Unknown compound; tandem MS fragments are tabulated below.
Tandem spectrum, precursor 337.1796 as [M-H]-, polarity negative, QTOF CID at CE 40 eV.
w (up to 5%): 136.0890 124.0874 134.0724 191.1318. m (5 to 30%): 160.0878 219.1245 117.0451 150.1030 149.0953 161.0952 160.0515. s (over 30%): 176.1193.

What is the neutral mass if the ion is [M-H]-? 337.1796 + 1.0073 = 338.1869 Da.
We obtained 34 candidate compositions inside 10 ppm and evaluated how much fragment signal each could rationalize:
C15H23FN6O2 +0.7 ppm, 100%
C16H27N4O2P -0.8 ppm, 100%
C17H27ClN4O -1.4 ppm, 100%
C18H22N6O +4.0 ppm, 100%
C18H22N6O and C15H23FN6O2 tie on the fragments. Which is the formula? C18H22N6O (+4.0 ppm, RDBE 11).
Taking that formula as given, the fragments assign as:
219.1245 C11H15N4O-, loss of C7H6N2
176.1193 C10H14N3-, loss of C8H7N3O
160.0878 C9H10N3-, loss of C9H11N3O
160.0515 C8H6N3O-, loss of C10H15N3
150.1030 C8H12N3-, loss of C10H9N3O
117.0451 C7H5N2-, loss of C11H16N4O
Rough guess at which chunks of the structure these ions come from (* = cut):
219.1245 *C(=O)N1CCCCC1c1n[nH]c(C(C)C)n1
176.1193 *CCCCC(*)c1n[nH]c(C(C)C)n1
160.0515 *N(*)C(=O)c1ccc(C#N)c(C)n1
150.1030 *CCC(*)c1n[nH]c(C(C)C)n1
Pretty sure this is n1c(C(=O)N2CCCCC2c2n[nH]c(C(C)C)n2)ccc(C#N)c1C - formula checks out as C18H22N6O.
This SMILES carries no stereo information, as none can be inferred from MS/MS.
